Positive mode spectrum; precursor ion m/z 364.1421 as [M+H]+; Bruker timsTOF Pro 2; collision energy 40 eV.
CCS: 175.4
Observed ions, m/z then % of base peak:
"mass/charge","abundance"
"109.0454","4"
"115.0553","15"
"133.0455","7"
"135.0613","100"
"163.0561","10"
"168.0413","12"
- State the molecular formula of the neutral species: C16H18FN5O4
- Any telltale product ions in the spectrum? 109.0454 = fluorobenzyl
- Unsaturation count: 10
- Which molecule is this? 3-[(5-ethyl-4-nitro-1H-pyrazol-3-yl)formamido]-2-[(4-fluorophenyl)methyl]propanamide
- Elucidated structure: CCc1[nH]nc(C(=O)NCC(Cc2ccc(F)cc2)C(N)=O)c1[N+](=O)[O-]
